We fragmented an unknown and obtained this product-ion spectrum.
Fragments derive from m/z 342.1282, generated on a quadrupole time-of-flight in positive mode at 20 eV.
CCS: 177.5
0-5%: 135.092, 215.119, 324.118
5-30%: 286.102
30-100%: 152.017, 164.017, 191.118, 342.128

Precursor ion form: [M+H]+
Give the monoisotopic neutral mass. 341.1198
Determine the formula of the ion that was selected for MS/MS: C18H20N3O2S+
Determine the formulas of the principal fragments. 191.118 C11H15N2O+; 164.017 C8H6NOS+; 152.017 C7H6NOS+
Note: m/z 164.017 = C8H6NOS+
The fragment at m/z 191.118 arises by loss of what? C7H5NOS
Which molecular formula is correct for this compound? C18H19N3O2S
Ring/double-bond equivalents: 11
What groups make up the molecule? amide, aniline nitrogen, benzene ring, furan, thiazole
Compound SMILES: CCC(=O)Nc1ccc(C)c(NCc2cnc(-c3ccco3)s2)c1
